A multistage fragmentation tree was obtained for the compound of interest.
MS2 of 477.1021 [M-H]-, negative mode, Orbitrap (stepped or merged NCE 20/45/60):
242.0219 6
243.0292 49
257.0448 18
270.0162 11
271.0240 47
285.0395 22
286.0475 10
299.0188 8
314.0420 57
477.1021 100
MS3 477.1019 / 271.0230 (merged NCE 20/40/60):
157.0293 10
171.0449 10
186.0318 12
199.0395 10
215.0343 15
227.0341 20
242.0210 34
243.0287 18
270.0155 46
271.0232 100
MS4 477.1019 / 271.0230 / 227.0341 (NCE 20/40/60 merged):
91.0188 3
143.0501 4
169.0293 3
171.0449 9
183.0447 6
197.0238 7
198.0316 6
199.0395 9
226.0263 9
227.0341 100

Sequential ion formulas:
C22H21O12-, minus C8H14O6 gives C14H7O6-, minus CO2 gives C13H7O4-
Formula:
C22H22O12
Q: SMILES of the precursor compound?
COc1cc(-c2oc3cc(O)cc(O)c3c(=O)c2OC2OC(CO)C(O)C(O)C2O)ccc1O
Compound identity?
isorhamnetin-3-O-glucoside
Known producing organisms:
Ginkgo biloba, Brassica rapa and others
